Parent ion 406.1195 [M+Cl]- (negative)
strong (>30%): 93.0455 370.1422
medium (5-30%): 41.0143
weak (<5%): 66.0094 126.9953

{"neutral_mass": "371.1513", "formula": "C19H22ClN5O", "neutral_losses": "ClH (hydrogen chloride) to 370.1422", "class": "Phenol ethers", "smiles": "N#CNC(=NCCCCCCOc1ccc(Cl)cc1)Nc1ccncc1", "instrument": "Orbitrap ID-X, MSn scans merged into one pseudo-MS2", "collision_energy": "NCE 15/20/40/60 merged"}
